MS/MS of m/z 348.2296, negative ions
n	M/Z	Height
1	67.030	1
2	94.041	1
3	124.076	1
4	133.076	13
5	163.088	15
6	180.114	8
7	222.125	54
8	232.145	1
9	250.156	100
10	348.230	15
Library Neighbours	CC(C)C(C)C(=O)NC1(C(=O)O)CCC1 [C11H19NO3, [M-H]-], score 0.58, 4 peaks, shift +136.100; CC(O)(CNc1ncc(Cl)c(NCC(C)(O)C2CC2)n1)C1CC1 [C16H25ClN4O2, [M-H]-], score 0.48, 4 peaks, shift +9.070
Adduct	[M-H]-
Formula	C19H31N3O3
Fragments	250.156 C13H20N3O2-; 222.125 C11H16N3O2-; 180.114 C9H14N3O-; 163.088 C9H11N2O-; 133.076 C8H9N2-
Rdbe	6
Name	N-[(1-ethyl-1H-imidazol-2-yl)(oxan-4-yl)methyl]-2-(1-hydroxycyclohexyl)acetamide
Smiles	CCn1ccnc1C(NC(=O)CC1(O)CCCCC1)C1CCOCC1
Instrument	Bruker timsTOF Pro 2
Collision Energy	20/40/60 eV combined
Ccs	196.3
